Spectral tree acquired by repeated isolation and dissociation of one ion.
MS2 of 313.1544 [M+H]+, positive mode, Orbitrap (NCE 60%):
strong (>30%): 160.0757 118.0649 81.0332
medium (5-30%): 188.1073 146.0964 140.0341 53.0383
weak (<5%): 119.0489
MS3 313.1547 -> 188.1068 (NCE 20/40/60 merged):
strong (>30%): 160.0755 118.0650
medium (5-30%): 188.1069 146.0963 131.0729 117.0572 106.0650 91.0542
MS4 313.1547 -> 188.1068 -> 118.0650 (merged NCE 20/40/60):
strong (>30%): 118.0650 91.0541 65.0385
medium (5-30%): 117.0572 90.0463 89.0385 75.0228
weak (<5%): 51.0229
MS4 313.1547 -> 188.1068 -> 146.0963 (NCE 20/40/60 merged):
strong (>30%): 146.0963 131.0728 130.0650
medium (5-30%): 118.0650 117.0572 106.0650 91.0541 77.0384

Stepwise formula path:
C18H21N2O3+ -(C6H7NO2)-> C12H14NO+ -(C4H6O)-> C8H8N+
C18H21N2O3+ -(C6H7NO2)-> C12H14NO+ -(C2H2O)-> C10H12N+
{"formula": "C18H20N2O3", "smiles": "CC(=O)Nc1ccc(C2(C(=O)NCc3ccco3)CCC2)cc1", "name": "1-(4-ACETAMIDOPHENYL)-N-[(FURAN-2-YL)METHYL]CYCLOBUTANE-1-CARBOXAMIDE"}
